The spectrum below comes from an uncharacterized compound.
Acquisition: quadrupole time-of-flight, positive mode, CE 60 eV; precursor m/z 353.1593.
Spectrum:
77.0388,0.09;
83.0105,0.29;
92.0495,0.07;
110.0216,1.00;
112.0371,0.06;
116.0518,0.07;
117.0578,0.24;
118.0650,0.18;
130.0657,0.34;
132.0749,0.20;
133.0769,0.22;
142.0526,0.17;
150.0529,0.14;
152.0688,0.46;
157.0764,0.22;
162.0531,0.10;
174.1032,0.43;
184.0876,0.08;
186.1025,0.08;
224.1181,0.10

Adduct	[M+H]+
Formula	C17H19F3N4O
Groups	amide, tertiary amine, benzene ring, pyrrolidine, pyrazole, trifluoromethyl
Smiles	Cc1cc(NC(=O)C2CCN(CC(F)(F)F)C2)nn1-c1ccccc1
